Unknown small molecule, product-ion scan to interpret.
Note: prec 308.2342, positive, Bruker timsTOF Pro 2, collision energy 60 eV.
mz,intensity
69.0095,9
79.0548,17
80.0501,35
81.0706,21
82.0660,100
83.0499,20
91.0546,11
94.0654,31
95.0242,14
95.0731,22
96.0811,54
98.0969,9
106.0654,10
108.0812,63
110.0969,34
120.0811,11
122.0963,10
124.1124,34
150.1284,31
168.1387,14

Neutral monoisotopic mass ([M+H]+): 308.2342 - 1.0073 = 307.2269 Da
10 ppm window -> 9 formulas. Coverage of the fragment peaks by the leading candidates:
C10H29N9S +0.8 ppm, 52%
C17H29N3O2 +3.1 ppm, 100%
C10H26FN9O +8.1 ppm, 56%
Taking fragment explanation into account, C17H29N3O2 ranks highest (+3.1 ppm; RDBE 5).
Going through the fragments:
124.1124 C8H14N+, loss of C9H16N2O2
110.0969 C7H12N+, loss of C10H18N2O2
108.0812 C7H10N+, loss of C10H20N2O2
96.0811 C6H10N+, loss of C11H20N2O2
94.0654 C6H8N+, loss of C11H22N2O2
82.0660 C5H8N+, loss of C12H22N2O2
80.0501 C5H6N+, loss of C12H24N2O2
Our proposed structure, CC(C)C(O)CN1CCC(Cc2nc(C3CCC3)no2)CC1, matches the formula C17H29N3O2.
Note: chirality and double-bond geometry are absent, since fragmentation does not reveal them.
